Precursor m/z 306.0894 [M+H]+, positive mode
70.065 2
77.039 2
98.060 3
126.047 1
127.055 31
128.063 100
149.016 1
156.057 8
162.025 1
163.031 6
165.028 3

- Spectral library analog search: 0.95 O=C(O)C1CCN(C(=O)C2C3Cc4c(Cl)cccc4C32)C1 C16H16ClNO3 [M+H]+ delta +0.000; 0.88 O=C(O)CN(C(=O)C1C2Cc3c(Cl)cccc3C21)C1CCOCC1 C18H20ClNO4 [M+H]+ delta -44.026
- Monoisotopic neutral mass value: 305.0819
- Which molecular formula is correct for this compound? C16H16ClNO3
- Single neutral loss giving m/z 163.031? C6H9NO3
- Predicted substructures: carboxylic acid; amide; benzene ring; pyrrolidine; aryl chloride
- SMILES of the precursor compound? O=C(O)C1CCN(C(=O)C2C3Cc4cc(Cl)ccc4C32)C1
- MS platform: Bruker timsTOF Pro 2
- Which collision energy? 60 eV
- Collision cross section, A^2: 174.6
